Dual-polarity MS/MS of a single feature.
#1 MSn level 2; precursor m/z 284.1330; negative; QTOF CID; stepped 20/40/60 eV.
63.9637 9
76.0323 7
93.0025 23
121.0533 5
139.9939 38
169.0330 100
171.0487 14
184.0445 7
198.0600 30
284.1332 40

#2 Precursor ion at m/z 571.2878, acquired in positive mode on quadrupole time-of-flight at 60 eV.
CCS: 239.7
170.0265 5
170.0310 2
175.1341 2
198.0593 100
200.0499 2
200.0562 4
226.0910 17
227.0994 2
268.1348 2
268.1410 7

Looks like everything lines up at 285.1403 from 284.1330 as [M-H]-; 285.1403 from 571.2878 as [2M+H]+ neutral.
{"formula": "C14H23NO3S", "fragments": "from the [M-H]- precursor, 198.0600 C9H12NO2S-; 171.0487 C8H11O2S-; 169.0330 C8H9O2S-; 139.9939 C6H4O2S-; 93.0025 C2H5O2S-", "smiles": "CCS(=O)(=O)c1ccc(NCC(C)(O)C(C)C)cc1"}
